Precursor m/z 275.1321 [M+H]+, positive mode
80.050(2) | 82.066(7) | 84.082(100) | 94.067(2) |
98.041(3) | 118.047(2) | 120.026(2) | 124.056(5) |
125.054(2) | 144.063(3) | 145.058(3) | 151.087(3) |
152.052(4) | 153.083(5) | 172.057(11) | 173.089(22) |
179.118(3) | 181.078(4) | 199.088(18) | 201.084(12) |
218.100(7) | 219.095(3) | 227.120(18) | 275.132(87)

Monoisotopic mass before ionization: 274.1241
Candidate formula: C11H16F2N4O2
Top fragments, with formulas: 84.082 C5H10N+; 82.066 C5H8N+
Can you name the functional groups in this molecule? ester; secondary amine; piperidine
Common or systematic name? ethyl 5-(difluoromethyl)-1-(piperidin-4-yl)-1H-1,2,3-triazole-4-carboxylate
Suggested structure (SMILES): CCOC(=O)c1nnn(C2CCNCC2)c1C(F)F
Instrument: Bruker timsTOF Pro 2
CE: stepped 20/40/60 eV
Collision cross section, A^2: 164.1
